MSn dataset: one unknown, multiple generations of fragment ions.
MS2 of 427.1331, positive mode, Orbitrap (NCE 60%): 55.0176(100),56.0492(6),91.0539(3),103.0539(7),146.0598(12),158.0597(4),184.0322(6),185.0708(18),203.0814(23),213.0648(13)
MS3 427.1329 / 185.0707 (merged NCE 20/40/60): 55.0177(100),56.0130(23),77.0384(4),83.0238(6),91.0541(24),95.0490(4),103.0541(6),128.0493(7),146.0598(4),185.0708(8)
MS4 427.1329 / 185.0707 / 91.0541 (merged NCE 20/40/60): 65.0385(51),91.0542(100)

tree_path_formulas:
C22H21ClFN4O2+, minus C11H12ClFN2O gives C11H9N2O+
Precursor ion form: [M+H]+. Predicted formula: C22H20ClFN4O2. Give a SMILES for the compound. O=C(Cn1cnc(-c2ccccc2)cc1=O)N1CCN(c2ccc(F)c(Cl)c2)CC1.
